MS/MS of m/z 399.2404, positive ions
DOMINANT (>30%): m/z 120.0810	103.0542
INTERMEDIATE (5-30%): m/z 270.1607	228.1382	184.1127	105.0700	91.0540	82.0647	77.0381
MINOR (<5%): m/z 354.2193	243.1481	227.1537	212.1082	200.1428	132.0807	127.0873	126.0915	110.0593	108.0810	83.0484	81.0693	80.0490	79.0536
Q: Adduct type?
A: [M+H]+
Q: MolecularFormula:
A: C22H30N4O3
Q: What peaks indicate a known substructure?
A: 77.0381 = phenyl
Q: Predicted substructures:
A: amide, primary amine, benzene ring, piperidine
Q: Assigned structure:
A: CC(N)(C(=O)N1CCC(Cc2nc(C3CCOCC3)no2)CC1)c1ccccc1
Q: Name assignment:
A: 2-amino-1-(4-{[3-(oxan-4-yl)-1,2,4-oxadiazol-5-yl]methyl}piperidin-1-yl)-2-phenylpropan-1-one
Q: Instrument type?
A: Bruker timsTOF Pro 2
Q: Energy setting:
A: 60 eV
Q: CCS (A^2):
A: 192.0
